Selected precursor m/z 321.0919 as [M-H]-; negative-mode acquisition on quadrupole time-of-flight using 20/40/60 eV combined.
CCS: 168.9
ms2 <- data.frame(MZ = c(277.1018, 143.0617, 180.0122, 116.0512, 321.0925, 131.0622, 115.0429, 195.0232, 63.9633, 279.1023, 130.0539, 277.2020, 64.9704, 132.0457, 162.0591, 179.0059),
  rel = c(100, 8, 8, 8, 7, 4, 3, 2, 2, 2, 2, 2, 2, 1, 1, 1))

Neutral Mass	322.0987
Formula	C15H18N2O4S
Rdbe	8
Groups	carboxylic acid; nitrile; sulfonamide; benzene ring; piperidine
Smiles	N#CCc1cccc(S(=O)(=O)N2CCCCC2CC(=O)O)c1
